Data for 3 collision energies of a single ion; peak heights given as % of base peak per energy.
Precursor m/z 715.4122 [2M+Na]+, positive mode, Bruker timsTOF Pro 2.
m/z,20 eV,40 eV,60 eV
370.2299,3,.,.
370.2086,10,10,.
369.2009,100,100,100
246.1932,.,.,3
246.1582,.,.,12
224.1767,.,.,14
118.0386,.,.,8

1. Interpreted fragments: 369.2009 C17H26N6NaO2+, 246.1582 C12H21N3NaO+, 224.1767 C12H22N3O+
2. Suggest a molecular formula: C17H26N6O2
3. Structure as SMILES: CCN1CCN(C2CCN(C(C)C(=O)Nc3ncccn3)CC2)C1=O
